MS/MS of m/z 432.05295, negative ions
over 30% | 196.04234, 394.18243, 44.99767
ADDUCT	[M+Cl]-
CANDIDATE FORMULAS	C20H22Cl2FNS (+0.4 ppm), C17H19NO8S (+1.0 ppm), C8H16ClF4N9OS (+3.1 ppm), C14H17ClN7O3P (+4.1 ppm), C13H24ClF3NO3PS (-4.9 ppm); 93 CHNOPSFCl formulas within 5 ppm
FORMULA	C17H19NO8S
FRAGMENTS	44.99767 CHO2-
CLASS	Organic acids and derivatives > Carboxylic acids and derivatives > Amino acids, peptides, and analogues
SMILES	Cc1oc(=O)oc1COC(=O)C1=C(C2CCCO2)SC2C(C(C)O)C(=O)N12
INSTRUMENT	Orbitrap ID-X
COLLISION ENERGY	NCE 15%
